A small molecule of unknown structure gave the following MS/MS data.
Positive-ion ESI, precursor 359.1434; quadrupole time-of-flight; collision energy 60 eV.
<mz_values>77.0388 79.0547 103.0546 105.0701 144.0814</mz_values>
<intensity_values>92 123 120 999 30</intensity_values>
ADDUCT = [M+H]+
FORMULA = C19H22N2O3S
SMILES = Cc1ccc(CN(C)S(=O)(=O)c2ccc(N3CCCC3=O)cc2)cc1
